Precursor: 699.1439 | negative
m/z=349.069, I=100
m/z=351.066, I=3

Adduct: [2M-H]-
Formula: C16H18N2O3S2
Instrument: Bruker timsTOF Pro 2
Collision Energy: 20 eV
Ccs: 248.4
